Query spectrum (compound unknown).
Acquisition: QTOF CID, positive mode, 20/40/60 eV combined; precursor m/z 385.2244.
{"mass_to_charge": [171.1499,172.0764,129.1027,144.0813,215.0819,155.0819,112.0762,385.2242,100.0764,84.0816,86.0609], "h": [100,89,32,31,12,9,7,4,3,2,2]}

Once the [M+H]+ adduct is accounted for, M = 385.2244 - 1.0073 = 384.2171 Da.
Of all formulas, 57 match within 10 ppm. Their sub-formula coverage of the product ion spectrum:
C21H28N4O3 +2.6 ppm, 98%
C15H29N8O2P +5.2 ppm, 94%
C14H25FN10O2 +6.6 ppm, 94%
Top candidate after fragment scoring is C21H28N4O3 at +2.6 ppm with RDBE 10.
Annotated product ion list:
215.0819 C12H11N2O2+, loss of C9H18N2O
172.0764 C11H10NO+, loss of C10H19N3O2
171.1499 C9H19N2O+, loss of C12H10N2O2
144.0813 C10H10N+, loss of C11H19N3O3
129.1027 C6H13N2O+, loss of C15H16N2O2
Assign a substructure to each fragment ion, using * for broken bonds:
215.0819 *C(=O)NCc1cc2ccccc2n(C)c1=O
172.0764 *Cc1cc2ccccc2n(C)c1=O
171.1499 *N1CC(N2CCOCC2)CC1C
129.1027 *NC(=O)N1CC(*)CC1C
All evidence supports C21H28N4O3 with the connectivity CC1CC(N2CCOCC2)CN1C(=O)NCc1cc2ccccc2n(C)c1=O.
